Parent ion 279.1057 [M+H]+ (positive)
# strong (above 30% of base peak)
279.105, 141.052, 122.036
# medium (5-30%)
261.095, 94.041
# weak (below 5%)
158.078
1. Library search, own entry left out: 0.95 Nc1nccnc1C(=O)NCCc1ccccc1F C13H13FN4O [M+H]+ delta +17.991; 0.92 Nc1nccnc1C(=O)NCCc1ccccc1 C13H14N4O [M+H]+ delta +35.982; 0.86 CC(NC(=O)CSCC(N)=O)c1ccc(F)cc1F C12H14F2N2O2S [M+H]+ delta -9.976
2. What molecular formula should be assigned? C13H12F2N4O
3. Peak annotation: 261.095 C13H11F2N4+, 158.078 C8H10F2N+, 141.052 C8H7F2+, 122.036 C5H4N3O+
4. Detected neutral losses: H2O (water) to 261.095
5. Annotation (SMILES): Nc1nccnc1C(=O)NCCc1c(F)cccc1F
6. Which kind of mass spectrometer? Bruker timsTOF Pro 2
7. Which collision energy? 20 eV
8. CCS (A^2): 162.9
